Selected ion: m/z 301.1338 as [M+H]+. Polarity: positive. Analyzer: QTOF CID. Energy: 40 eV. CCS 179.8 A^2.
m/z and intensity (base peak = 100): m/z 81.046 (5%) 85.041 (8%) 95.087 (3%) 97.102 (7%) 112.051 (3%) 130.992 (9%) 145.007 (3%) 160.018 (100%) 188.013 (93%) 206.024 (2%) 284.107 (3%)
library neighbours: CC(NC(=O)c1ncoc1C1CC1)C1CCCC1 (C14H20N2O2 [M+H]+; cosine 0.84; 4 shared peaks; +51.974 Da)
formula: C12H20N4O3S
fragments: 188.013 C5H6N3O3S+; 130.992 C3H3N2O2S+; 97.102 C7H13+
groups: amide; sulfonamide; pyrazole
smiles: NS(=O)(=O)c1cnn(CC(=O)NC2CCCCCC2)c1
